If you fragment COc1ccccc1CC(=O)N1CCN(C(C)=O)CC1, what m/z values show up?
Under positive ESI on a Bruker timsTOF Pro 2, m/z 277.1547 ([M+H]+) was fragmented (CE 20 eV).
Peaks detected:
86.061 3
87.092 10
91.055 3
121.065 39
129.103 100
235.145 3
277.155 25
CCS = 164.0
